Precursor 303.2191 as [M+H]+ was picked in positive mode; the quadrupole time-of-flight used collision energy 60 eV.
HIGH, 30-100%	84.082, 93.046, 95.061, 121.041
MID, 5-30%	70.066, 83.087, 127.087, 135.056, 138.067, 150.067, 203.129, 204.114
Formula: C17H26N4O. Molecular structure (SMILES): C1CCCCC1N1CCCC1CNC(=O)c1ccc(C)nn1.
